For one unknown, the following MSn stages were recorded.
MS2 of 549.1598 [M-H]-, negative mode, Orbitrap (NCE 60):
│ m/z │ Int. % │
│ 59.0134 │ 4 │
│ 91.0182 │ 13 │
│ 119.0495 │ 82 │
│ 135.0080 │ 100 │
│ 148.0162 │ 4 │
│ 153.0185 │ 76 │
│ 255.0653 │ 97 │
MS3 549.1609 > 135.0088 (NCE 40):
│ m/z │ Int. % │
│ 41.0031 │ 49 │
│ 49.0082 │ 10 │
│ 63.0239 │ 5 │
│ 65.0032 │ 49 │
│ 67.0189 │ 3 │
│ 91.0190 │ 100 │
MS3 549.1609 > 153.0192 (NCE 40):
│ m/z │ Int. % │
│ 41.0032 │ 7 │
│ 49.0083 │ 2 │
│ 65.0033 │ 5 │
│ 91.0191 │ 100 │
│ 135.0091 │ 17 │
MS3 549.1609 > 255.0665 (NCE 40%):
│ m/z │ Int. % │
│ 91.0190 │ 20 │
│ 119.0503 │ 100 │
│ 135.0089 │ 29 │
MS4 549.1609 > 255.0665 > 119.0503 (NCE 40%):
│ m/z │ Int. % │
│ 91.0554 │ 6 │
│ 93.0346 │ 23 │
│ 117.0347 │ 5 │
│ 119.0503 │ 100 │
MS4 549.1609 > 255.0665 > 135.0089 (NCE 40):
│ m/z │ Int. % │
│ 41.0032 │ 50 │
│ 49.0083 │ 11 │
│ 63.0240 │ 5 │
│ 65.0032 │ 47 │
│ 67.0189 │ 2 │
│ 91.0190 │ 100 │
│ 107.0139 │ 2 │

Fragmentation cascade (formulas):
C26H29O13- -(C19H26O10)-> C7H3O3-
C26H29O13- -(C19H24O9)-> C7H5O4-
C26H29O13- -(C11H18O9)-> C15H11O4- -(C7H4O3)-> C8H7O-
C26H29O13- -(C11H18O9)-> C15H11O4- -(C8H8O)-> C7H3O3-
Formula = C26H30O13
Class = Phenylpropanoids and polyketides / Flavonoids
Smiles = O=C1CC(c2ccc(OC3OC(CO)C(O)C(O)C3OC3OCC(O)(CO)C3O)cc2)Oc2cc(O)ccc21
Name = Liquiritin apioside
Main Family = Fabaceae
